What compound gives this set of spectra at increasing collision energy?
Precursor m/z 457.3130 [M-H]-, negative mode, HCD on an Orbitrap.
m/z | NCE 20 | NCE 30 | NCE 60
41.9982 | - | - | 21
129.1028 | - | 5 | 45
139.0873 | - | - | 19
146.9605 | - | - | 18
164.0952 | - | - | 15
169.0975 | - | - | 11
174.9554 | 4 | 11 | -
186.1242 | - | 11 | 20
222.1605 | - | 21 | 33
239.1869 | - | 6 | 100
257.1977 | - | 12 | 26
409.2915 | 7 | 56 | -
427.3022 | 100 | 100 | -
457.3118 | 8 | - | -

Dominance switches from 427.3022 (C20H39N6O4-) to 239.1869 (C12H23N4O-) across the collision energy range.
{"fragments": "427.3022 C20H39N6O4-, 409.2915 C20H37N6O3-, 257.1977 C12H25N4O2-, 239.1869 C12H23N4O-, 222.1605 C12H20N3O-, 186.1242 C8H16N3O2-, 169.0975 C8H13N2O2-, 139.0873 C7H11N2O-", "formula": "C21H42N6O5", "smiles": "CC(C)CC(N)C(=O)NC(CO)C(=O)NC(CCCCN)C(=O)NC(CC(C)C)C(N)=O", "name": "LSKL, Inhibitor of Thrombospondin (TSP-1)"}
